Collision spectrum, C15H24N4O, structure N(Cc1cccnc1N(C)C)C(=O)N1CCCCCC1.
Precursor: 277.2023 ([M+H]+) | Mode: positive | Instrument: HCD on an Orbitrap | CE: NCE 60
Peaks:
55.054 20 C4H7+
65.038 7 C5H5+
83.085 5 C6H11+
92.049 13 C6H6N+
110.060 72 C6H8NO+
123.091 34 C7H11N2+
126.091 8 C7H12NO+
135.091 100 C8H11N2+
